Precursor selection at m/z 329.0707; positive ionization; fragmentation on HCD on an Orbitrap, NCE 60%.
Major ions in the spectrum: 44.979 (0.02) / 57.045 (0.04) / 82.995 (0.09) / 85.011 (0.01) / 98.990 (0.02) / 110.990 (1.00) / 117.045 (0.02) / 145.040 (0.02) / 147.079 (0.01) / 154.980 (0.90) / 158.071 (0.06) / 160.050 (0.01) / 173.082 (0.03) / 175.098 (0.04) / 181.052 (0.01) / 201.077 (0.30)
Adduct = [M+H]+
Precursor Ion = C15H13N4O3S+
Formula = C15H12N4O3S
Groups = carboxylic acid, amide, benzene ring, thiophene
Smiles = C(=O)(Nc1cccc(-c2n[nH]c(C)n2)c1)c1ccc(C(=O)O)s1
